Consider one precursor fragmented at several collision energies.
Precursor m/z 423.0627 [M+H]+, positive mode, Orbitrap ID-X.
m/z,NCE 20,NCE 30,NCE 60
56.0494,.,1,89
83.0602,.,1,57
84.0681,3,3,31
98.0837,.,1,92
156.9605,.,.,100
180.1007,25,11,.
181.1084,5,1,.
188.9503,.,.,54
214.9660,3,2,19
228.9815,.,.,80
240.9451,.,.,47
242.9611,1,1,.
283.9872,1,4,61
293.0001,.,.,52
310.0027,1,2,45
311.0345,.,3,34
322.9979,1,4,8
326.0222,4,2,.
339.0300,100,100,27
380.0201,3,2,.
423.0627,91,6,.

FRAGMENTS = 339.0300 C15H13Cl2N2O3+; 311.0345 C14H13Cl2N2O2+; 310.0027 C14H10Cl2NO3+; 283.9872 C12H8Cl2NO3+; 240.9451 C10H3Cl2O3+; 214.9660 C9H5Cl2O2+; 98.0837 C5H10N2+; 84.0681 C4H8N2+
FORMULA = C18H16Cl2N4O4
SMILES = o1c(C(=O)N2CCN(Cc3nonc3C)CC2)cc(=O)c2cc(Cl)cc(Cl)c12
